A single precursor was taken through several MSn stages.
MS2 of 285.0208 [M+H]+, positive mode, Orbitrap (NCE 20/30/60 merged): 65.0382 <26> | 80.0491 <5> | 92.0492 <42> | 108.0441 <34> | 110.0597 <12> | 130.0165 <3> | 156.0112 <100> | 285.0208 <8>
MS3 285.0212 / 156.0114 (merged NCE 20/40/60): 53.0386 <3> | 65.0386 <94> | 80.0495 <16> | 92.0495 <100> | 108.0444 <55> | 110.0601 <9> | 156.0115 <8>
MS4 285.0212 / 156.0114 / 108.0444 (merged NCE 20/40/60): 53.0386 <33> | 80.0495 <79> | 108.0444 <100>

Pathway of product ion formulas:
C10H10ClN4O2S+, minus C4H4ClN3 gives C6H6NO2S+, minus OS gives C6H6NO+
Q: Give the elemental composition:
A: C10H9ClN4O2S
Q: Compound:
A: Sulfachloropyridazine
Q: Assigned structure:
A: Nc1ccc(S(=O)(=O)Nc2ccc(Cl)nn2)cc1
